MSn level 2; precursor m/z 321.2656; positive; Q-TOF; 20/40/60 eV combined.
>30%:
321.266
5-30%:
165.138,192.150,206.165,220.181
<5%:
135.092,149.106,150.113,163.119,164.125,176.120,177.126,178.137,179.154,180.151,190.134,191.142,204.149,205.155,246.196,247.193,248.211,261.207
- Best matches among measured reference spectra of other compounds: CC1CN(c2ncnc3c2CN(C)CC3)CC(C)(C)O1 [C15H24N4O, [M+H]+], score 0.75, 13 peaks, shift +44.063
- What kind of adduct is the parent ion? [M+H]+
- Possible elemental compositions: C18H32N4O (+2.2 ppm), C16H37N2O2P (-2.9 ppm), C17H37ClN2O (-3.5 ppm); 7 CHNOPSFCl formulas within 10 ppm
- Molecular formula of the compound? C18H32N4O
- Peak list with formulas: 206.165 C12H20N3+; 192.150 C11H18N3+; 165.138 C10H17N2+
- Candidate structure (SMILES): CC(O)CN1CCN(c2cc(C(C)C)nc(C(C)C)n2)CC1C
